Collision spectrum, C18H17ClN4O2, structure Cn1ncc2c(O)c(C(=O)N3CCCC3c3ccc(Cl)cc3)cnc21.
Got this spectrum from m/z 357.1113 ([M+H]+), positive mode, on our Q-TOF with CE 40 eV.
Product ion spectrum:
major: m/z 165.0472 [C10H10Cl+] / 176.0462 [C8H6N3O2+]
moderate: m/z 125.0157 [C7H6Cl+] / 129.0707 [C10H9+] / 130.0784 [C10H10+]
minor: m/z 132.0569 / 148.0511 [C7H6N3O+] / 182.0742 [C10H13ClN+]
CCS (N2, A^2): 182.0
